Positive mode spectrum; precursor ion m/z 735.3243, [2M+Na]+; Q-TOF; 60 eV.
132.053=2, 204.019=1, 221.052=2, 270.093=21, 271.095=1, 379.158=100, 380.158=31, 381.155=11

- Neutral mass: 356.1671
- Elemental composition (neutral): C19H24N4OS
- Composition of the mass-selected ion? C38H48N8NaO2S2+
- Connectivity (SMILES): CC(NC(=O)CSc1nncn1C1CC1)c1ccc2c(c1)CCCC2
